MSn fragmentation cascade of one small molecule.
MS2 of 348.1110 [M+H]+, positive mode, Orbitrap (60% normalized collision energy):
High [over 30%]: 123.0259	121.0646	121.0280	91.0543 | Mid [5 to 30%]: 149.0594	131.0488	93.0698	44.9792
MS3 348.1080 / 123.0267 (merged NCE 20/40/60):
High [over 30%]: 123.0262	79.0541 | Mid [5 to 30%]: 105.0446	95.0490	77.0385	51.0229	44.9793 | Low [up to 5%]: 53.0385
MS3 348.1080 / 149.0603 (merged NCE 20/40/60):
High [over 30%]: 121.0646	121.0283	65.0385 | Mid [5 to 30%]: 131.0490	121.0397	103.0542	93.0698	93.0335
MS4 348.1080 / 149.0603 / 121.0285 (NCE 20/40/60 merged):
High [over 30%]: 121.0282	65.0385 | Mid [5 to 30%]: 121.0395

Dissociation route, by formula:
C17H19ClN3O3+, minus C8H10ClN3O gives C9H9O2+, minus C2H4 gives C7H5O2+
Predicted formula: C17H18ClN3O3
Best-matching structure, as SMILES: Cc1ccccc1OCC(=O)N1CCC(Oc2ncc(Cl)cn2)C1
